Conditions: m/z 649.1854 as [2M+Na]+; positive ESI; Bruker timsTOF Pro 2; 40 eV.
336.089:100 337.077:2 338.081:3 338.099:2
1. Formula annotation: C14H19NO5S
2. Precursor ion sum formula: C28H38N2NaO10S2+
